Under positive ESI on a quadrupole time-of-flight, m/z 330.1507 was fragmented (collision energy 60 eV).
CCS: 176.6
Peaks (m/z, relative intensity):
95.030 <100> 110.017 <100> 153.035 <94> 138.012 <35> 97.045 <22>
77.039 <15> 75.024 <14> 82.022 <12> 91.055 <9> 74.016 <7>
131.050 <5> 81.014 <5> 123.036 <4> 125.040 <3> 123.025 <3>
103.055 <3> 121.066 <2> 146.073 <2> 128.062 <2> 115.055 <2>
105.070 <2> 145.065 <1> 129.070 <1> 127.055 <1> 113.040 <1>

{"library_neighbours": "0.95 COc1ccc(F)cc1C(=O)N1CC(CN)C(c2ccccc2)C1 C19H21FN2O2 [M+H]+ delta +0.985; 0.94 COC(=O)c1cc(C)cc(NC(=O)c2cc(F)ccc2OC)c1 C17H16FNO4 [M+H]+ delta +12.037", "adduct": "[M+H]+", "neutral_mass": "329.1427", "formula": "C19H20FNO3", "diagnostic_ions": "91.055 = benzyl/tropylium", "smiles": "COc1ccc(F)cc1C(=O)N1CCC(c2ccccc2OC)C1", "name": "1-(5-fluoro-2-methoxybenzoyl)-3-(2-methoxyphenyl)pyrrolidine"}
